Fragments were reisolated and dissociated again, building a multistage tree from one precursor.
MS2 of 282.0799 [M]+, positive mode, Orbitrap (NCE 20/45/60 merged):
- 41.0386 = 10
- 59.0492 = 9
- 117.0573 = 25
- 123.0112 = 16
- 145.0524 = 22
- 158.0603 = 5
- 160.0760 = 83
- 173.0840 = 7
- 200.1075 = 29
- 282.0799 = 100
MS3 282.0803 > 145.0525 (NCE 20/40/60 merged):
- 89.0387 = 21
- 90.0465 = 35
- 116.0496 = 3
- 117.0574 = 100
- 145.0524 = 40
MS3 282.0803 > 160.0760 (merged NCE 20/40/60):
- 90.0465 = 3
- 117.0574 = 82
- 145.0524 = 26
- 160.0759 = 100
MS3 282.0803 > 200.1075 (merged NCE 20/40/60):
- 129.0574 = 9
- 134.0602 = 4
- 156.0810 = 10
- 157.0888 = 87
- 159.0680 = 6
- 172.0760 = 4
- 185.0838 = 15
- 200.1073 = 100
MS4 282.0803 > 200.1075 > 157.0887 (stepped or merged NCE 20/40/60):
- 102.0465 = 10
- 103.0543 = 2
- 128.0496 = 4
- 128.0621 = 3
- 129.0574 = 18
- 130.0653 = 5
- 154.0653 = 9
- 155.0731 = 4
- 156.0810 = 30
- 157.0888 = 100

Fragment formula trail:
C13H16NO4S+ -(C4H9O3S)-> C9H7NO+
C13H16NO4S+ -(C3H6O3S)-> C10H10NO+
C13H16NO4S+ -(H2O3S)-> C13H14NO+ -(C2H3O)-> C11H11N+
Formula: C13H16NO4S+
Smiles: COc1ccc2c(ccc[n+]2CCCS(=O)(=O)O)c1
